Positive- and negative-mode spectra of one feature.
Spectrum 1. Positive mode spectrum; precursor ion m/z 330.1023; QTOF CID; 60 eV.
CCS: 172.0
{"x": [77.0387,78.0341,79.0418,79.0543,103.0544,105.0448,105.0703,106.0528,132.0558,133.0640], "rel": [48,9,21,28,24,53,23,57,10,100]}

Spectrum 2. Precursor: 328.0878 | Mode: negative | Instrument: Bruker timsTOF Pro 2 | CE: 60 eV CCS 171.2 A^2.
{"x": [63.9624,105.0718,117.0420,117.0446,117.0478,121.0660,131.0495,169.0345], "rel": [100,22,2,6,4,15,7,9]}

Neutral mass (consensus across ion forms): 329.0950 from 330.1023 as [M+H]+, 329.0951 from 328.0878 as [M-H]-
What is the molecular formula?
C15H15N5O2S
What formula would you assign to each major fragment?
from the [M-H]- precursor, 169.0345 C8H9O2S-; 105.0718 C8H9-; 63.9624 O2S-
What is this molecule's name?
2,5-dimethyl-N-[2-(1H-1,2,3,4-tetrazol-1-yl)phenyl]benzene-1-sulfonamide
Structure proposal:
Cc1ccc(C)c(S(=O)(=O)Nc2ccccc2-n2cnnn2)c1
